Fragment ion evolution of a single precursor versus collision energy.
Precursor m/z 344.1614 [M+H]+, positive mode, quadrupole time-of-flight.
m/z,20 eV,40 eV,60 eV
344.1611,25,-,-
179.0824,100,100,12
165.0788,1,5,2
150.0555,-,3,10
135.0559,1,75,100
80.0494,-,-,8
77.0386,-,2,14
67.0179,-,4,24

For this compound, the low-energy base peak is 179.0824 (C9H11N2O2+) and the high-energy base peak is 135.0559 (C7H7N2O+).
Fragments: 179.0824 C9H11N2O2+; 150.0555 C8H8NO2+; 135.0559 C7H7N2O+; 77.0386 C6H5+
Formula: C18H21N3O4
Smiles: COc1ccc2c(c1)OCCN2C(=O)c1n[nH]c2c1CC(C)OC2C
